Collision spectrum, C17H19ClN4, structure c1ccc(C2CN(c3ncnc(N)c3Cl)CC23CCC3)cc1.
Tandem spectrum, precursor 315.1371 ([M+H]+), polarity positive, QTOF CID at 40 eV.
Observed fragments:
strong (>30%): 287.106 157.029 145.029
medium (5-30%): 315.138 129.071 91.055
